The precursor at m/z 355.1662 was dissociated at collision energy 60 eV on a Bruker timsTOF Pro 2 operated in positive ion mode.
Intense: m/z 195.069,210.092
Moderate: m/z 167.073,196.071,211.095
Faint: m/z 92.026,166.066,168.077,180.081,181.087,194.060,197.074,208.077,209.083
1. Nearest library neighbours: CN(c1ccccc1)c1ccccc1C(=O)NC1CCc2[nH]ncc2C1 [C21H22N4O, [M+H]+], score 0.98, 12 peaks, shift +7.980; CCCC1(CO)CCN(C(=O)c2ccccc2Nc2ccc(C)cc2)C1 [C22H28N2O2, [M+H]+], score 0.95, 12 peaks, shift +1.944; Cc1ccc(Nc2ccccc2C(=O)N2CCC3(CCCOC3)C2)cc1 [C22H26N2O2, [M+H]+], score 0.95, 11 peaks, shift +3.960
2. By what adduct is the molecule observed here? [M+H]+
3. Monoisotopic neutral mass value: 354.1580
4. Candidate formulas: C20H22N2O4 (+2.7 ppm), C18H24F2N2OS (+3.3 ppm), C8H22F4N8OS (+4.5 ppm), C17H23F5O2 (-8.2 ppm); 63 CHNOPSFCl formulas within 10 ppm
5. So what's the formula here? C20H22N2O4
6. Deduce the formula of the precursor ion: C20H23N2O4+
7. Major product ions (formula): 210.092 C14H12NO+, 195.069 C13H9NO+, 180.081 C13H10N+, 167.073 C12H9N+
8. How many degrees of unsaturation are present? 11
9. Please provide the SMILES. CN(c1ccccc1)c1ccccc1C(=O)N1CCOC(CC(=O)O)C1
10. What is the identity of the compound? 2-(4-{2-[methyl(phenyl)amino]benzoyl}morpholin-2-yl)acetic acid
